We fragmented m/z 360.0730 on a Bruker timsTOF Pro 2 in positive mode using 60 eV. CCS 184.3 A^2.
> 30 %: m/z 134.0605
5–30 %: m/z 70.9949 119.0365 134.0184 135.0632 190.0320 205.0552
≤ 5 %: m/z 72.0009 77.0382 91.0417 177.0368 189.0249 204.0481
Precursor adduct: [M+H]+. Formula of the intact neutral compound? C18H17NO3S2. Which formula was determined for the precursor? C18H18NO3S2+. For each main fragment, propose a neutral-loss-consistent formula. 205.0552 C11H11NOS+, 204.0481 C11H10NOS+, 190.0320 C10H8NOS+. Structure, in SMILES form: COc1ccc(-c2nc(CS(=O)(=O)c3ccc(C)cc3)cs2)cc1. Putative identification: 2-(4-methoxyphenyl)-4-[(4-methylbenzenesulfonyl)methyl]-1,3-thiazole.
